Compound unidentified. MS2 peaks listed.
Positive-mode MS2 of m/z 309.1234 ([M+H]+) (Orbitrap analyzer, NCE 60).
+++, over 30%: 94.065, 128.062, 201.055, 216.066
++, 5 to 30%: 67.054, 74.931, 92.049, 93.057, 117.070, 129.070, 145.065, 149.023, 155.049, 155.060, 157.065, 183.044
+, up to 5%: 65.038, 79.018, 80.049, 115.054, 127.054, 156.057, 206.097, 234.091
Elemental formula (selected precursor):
C18H17N2O3+
Which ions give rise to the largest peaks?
216.066 C12H10NO3+, 201.055 C12H9O3+, 157.065 C11H9O+, 145.065 C10H9O+, 129.070 C10H9+, 128.062 C10H8+, 94.065 C6H8N+, 93.057 C6H7N+
Which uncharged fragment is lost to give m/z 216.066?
C6H7N
Based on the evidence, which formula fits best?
C18H16N2O3
Double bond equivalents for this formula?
12
Q: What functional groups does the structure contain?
carboxylic acid, secondary amine, benzene ring, pyridine, furan
Assigned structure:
O=C(O)c1cccc(-c2ccc(CNCc3cccnc3)o2)c1
